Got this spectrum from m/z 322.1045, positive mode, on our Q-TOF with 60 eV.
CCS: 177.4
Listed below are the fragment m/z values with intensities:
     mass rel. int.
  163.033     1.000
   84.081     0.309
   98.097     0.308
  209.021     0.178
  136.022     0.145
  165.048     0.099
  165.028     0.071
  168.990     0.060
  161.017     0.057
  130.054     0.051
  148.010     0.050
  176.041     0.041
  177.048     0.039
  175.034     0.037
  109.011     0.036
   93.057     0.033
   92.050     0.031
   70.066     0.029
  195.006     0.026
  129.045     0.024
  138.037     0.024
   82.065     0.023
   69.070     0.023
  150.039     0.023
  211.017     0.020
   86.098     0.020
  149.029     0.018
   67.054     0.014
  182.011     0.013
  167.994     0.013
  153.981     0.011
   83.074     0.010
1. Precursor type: [M+H]+
2. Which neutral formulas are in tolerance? C15H19N3OS2 (+0.8 ppm), C10H22F2NO4PS (-0.9 ppm), C13H20ClNO6 (-2.2 ppm), C20H13F2NO (+2.2 ppm); 63 CHNOPSFCl formulas within 10 ppm
3. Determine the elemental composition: C15H19N3OS2
4. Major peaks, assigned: 209.021 C9H9N2S2+; 165.048 C8H9N2S+; 163.033 C8H7N2S+; 161.017 C8H5N2S+; 148.010 C7H4N2S+; 98.097 C6H12N+; 93.057 C6H7N+; 84.081 C5H10N+
5. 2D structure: Cc1sc2ncnc(SCC(=O)N3CCCCC3)c2c1C
